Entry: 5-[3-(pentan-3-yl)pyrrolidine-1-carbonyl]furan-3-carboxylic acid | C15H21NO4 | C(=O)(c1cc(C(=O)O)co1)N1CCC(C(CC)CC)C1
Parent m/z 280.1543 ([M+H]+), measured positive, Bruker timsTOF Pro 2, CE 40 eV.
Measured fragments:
92.998; 6 C5HO2+
120.993; 8 C6HO3+
139.003; 100 C6H3O4+
156.030; 2 C6H6NO4+
280.155; 5 C15H22NO4+
